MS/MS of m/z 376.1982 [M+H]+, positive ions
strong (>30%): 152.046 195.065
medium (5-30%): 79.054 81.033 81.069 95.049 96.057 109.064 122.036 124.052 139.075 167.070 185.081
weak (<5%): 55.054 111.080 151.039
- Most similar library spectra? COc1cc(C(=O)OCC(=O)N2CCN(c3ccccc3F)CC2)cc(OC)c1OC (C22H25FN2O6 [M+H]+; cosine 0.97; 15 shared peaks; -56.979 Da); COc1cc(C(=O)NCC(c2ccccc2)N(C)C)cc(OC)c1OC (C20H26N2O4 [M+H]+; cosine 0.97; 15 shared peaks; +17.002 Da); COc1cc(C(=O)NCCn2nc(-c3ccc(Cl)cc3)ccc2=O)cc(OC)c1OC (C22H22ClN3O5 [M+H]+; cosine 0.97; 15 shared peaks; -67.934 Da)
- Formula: C18H25N5O4
- What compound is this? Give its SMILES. COc1cc(C(=O)NCc2nnnn2C2CCCCC2)cc(OC)c1OC
- Instrument: Orbitrap ID-X
- Collision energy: NCE 60%
